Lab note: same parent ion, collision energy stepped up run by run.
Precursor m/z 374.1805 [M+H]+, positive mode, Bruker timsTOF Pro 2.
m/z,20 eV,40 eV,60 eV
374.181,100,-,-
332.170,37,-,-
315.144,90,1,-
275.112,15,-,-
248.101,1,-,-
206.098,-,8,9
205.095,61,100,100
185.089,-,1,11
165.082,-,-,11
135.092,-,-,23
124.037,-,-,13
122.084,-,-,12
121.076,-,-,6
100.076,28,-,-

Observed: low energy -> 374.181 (C16H23F3N5O2+) base peak; high energy -> 205.095 (C9H12F3N2+) base peak.
- Can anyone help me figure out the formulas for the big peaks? 332.170 C14H21F3N5O+, 315.144 C14H18F3N4O+, 275.112 C11H14F3N4O+, 205.095 C9H12F3N2+, 185.089 C9H11F2N2+, 165.082 C9H10FN2+, 135.092 C8H11N2+, 100.076 C5H10NO+
- So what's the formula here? C16H22F3N5O2
- Proposed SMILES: Cc1nn(CC(F)(F)F)c(C)c1C(C)c1nc(C(C)(C)NC(C)=O)no1
